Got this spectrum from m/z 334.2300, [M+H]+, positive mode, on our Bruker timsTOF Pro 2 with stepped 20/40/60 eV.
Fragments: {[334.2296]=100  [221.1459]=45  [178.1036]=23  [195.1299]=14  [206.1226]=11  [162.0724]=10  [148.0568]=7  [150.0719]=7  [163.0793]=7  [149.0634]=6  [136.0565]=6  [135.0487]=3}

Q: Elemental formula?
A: C19H28FN3O
Q: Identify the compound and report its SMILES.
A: CC(NC(=O)C1CCCC1)c1cc(F)ccc1N1CCN(C)CC1
